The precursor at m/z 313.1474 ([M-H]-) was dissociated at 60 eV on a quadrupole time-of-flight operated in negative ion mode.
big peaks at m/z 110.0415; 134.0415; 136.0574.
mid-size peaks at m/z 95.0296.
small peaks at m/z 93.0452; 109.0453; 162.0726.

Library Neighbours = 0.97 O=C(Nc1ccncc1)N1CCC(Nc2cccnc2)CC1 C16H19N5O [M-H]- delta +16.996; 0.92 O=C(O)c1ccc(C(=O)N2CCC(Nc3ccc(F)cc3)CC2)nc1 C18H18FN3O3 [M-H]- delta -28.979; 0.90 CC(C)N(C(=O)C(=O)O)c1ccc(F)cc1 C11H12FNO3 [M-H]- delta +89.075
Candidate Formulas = C17H19FN4O (+1.2 ppm), C17H27FS2 (+2.7 ppm), C20H18N4 (+4.9 ppm), C13H27FO5S (-5.2 ppm), C12H25F2N2O3P (-7.7 ppm); 35 CHNOPSFCl formulas within 10 ppm
Formula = C17H19FN4O
Fragments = 136.0574 C8H7FN-; 134.0415 C8H5FN-; 110.0415 C6H5FN-
Smiles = O=C(Nc1ccncc1)N1CCC(Nc2ccc(F)cc2)CC1
